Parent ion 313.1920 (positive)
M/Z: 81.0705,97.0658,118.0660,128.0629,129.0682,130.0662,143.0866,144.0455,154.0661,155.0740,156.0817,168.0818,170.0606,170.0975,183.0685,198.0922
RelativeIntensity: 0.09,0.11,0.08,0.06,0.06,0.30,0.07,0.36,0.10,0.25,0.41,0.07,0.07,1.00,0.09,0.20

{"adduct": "[M+H]+", "neutral_mass": "312.1838", "formula": "C19H24N2O2", "smiles": "O=C(NCCC1CCCO1)c1cc2ccccc2n1CC1CC1", "instrument": "Bruker timsTOF Pro 2", "collision_energy": "40 eV", "ccs": "175.9"}
